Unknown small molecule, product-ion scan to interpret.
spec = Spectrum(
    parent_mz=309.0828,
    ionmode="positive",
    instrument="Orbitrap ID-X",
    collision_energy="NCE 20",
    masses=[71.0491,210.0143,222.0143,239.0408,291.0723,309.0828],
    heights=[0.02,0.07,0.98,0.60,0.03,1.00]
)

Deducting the [M+H]+ adduct from the precursor gives 309.0828 - 1.0073 = 308.0755 Da.
formula_candidates=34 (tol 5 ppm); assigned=C15H17ClN2OS; error=+1.7 ppm; rdbe=8
Proposed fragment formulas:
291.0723 C15H16ClN2S+, loss of water (H2O)
239.0408 C11H12ClN2S+, loss of C4H6O
222.0143 C11H9ClNS+, loss of C4H9NO
210.0143 C10H9ClNS+, loss of C5H9NO
Substructures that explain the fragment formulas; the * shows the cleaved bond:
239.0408 *NCCc1csc(-c2ccc(Cl)cc2)n1
222.0143 *CCc1csc(-c2ccc(Cl)cc2)n1
210.0143 *Cc1csc(-c2ccc(Cl)cc2)n1
What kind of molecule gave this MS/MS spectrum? Thiazoles
Here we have Azoramide, C15H17ClN2OS, whose SMILES is CCCC(=O)NCCc1csc(-c2ccc(Cl)cc2)n1.
